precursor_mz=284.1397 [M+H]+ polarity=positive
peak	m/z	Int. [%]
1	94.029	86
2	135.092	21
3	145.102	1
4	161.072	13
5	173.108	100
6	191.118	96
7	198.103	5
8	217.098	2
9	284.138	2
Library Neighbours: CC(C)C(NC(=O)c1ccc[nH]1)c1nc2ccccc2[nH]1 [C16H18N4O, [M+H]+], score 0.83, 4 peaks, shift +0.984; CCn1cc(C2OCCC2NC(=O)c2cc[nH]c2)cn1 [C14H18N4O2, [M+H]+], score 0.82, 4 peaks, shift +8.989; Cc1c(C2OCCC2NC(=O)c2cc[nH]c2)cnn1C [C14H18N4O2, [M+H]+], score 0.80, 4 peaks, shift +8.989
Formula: C16H17N3O2
Fragments: 191.118 C11H15N2O+, 173.108 C11H13N2+, 94.029 C5H4NO+
Groups: amide; lactam; benzene ring
Smiles: CC1CN(C(=O)c2ccc[nH]2)c2ccccc2N(C)C1=O
Instrument: Bruker timsTOF Pro 2
Collision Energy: 20 eV
Ccs: 161.7
